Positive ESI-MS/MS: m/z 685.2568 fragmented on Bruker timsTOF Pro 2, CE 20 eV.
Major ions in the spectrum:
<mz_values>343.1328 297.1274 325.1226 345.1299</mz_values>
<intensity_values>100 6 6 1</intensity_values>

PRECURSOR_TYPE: [2M+H]+
Proposed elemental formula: C15H22N2O5S
